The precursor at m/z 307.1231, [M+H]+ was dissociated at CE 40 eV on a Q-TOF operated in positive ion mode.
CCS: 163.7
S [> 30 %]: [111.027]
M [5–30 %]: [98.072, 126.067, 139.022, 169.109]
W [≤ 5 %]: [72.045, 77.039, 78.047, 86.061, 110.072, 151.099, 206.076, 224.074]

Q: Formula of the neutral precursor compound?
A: C14H18N4O2S
Q: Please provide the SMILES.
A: Cc1n[nH]c(C2CN(C(=O)C(C)c3cccs3)CCO2)n1
